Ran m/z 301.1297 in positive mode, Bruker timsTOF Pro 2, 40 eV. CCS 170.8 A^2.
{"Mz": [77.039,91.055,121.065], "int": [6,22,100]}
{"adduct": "[M+H]+", "formula": "C15H16N4O3", "diagnostic_ions": "91.055 = benzyl/tropylium, 77.039 = phenyl", "rdbe": "10", "class": "Organoheterocyclic compounds > Imidazopyrimidines", "smiles": "COc1cccc(Cn2cnc3c2c(=O)n(C)c(=O)n3C)c1"}
